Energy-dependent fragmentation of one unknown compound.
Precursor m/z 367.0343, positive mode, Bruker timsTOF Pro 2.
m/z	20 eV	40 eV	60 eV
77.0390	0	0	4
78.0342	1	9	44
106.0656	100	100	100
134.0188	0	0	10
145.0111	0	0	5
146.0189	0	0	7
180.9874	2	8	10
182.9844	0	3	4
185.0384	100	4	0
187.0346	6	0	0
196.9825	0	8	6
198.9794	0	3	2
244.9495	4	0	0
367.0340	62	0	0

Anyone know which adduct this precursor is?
[M+H]+
Molecular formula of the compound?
C16H15ClN2O2S2
Tentative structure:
Cc1sc2ccc(Cl)cc2c1S(=O)(=O)NC(C)c1ccccn1
